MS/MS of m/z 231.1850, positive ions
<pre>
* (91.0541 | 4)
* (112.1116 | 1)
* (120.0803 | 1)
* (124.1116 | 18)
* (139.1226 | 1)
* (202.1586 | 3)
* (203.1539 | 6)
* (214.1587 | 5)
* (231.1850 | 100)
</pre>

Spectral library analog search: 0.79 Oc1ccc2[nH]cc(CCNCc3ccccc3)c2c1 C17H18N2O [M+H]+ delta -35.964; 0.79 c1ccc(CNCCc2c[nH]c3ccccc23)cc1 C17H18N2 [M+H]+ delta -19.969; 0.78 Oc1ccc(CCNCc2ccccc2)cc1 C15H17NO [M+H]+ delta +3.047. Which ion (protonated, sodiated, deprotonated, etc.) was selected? [M+H]+. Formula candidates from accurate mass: C15H22N2 (-2.5 ppm). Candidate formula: C15H22N2. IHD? 6. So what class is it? Organoheterocyclic compounds > Piperidines > Benzylpiperidines. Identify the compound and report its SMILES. c1ccc(CN2CCCCC23CCNC3)cc1. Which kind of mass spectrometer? Orbitrap ID-X. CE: NCE 20.
